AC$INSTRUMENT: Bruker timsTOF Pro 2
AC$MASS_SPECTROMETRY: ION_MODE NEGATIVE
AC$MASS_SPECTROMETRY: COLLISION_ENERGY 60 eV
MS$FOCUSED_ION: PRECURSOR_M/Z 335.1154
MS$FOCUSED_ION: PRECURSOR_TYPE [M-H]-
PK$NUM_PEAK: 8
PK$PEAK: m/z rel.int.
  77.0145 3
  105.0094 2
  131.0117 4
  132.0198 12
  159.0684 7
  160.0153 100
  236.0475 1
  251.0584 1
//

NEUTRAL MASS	336.1222
PRECURSOR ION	C18H15N4O3-
FRAGMENTS	160.0153 C7H2N3O2-; 132.0198 C6H2N3O-
FORMULA	C18H16N4O3
RDBE	13
GROUPS	amide; benzene ring; pyridine
SMILES	Cc1noc2ncc(NC(=O)c3ccc(NC(=O)C4CC4)cc3)cc12
